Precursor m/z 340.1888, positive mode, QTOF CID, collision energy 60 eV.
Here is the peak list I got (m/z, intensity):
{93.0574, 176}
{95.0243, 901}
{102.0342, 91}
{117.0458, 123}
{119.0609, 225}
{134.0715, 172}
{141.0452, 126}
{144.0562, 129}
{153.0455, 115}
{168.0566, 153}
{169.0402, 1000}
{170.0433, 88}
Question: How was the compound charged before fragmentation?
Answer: [M+H]+
Question: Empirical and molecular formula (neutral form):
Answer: C17H21N7O
Question: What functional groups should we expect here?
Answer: amide; benzene ring; pyrazole
Question: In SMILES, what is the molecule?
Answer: CCn1nnnc1-c1cccc(NC(=O)c2cnn(C(C)(C)C)c2)c1
